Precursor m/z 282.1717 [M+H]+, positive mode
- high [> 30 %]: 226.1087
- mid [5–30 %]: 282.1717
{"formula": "C16H19N5", "groups": "benzene ring, pyrazole, pyrimidine", "smiles": "Cc1ccc(-c2nn(C(C)(C)C)c3ncnc(N)c23)cc1", "instrument": "Orbitrap ID-X", "collision_energy": "NCE 30%"}
